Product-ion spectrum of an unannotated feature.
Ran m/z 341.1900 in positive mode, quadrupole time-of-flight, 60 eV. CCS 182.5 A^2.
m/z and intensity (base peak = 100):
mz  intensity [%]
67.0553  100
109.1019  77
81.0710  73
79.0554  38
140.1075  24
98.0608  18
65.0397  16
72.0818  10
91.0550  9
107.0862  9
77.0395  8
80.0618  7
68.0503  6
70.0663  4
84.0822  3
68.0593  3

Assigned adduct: [M+H]+. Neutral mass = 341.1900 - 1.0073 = 340.1827 Da.
Formula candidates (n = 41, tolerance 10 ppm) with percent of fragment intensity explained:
C15H22F2N6O +1.2 ppm, 99%
C17H28N2O3S +1.9 ppm, 99%
C17H25FN2O4 +8.5 ppm, 99%
C14H24N6O4 -9.3 ppm, 99%
C13H24N8OS +9.8 ppm, 99%
Fragment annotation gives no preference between C17H28N2O3S and C14H24N6O4; C17H28N2O3S is the formula (+1.9 ppm, RDBE 5).
Consistent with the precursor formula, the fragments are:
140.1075 C8H14NO+, loss of C9H15NO2S
109.1019 C8H13+, loss of C9H16N2O3S
81.0710 C6H9+, loss of C11H20N2O3S
79.0554 C6H7+, loss of C11H22N2O3S
67.0553 C5H7+, loss of C12H22N2O3S
Assign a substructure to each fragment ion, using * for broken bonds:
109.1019 *CC12CCC(CC1)C2
Confirmed: O=C(C1CCN(S(=O)(=O)CC23CCC(CC2)C3)C1)N1CCCC1 (C17H28N2O3S).
